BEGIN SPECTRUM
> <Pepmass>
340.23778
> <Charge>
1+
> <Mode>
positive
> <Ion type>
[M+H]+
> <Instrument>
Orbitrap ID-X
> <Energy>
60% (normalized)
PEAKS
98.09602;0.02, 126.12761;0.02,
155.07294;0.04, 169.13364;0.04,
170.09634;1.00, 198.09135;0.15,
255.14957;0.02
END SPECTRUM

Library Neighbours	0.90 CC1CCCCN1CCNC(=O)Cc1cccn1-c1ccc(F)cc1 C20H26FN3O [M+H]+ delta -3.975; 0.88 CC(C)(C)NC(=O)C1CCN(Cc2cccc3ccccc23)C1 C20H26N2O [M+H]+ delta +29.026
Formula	C21H29N3O
Groups	amide, tertiary amine, benzene ring, piperidine
Smiles	Cc1ccc(-n2cccc2CC(=O)NCCCN2CCCCC2)cc1
Name	2-[1-(4-METHYLPHENYL)-1H-PYRROL-2-YL]-N-[3-(PIPERIDIN-1-YL)PROPYL]ACETAMIDE
